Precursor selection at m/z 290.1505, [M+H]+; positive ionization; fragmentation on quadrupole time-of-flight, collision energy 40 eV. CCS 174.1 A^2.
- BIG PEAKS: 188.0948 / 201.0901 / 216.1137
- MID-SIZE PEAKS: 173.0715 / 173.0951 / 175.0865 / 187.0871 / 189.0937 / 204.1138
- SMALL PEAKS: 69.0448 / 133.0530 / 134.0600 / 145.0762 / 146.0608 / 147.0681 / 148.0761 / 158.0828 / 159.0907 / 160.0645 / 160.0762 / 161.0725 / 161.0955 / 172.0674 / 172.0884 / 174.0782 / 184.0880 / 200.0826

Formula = C15H19N3O3
Smiles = CCOCC(=O)Nc1cc(-c2cccc(OC)c2)nn1C
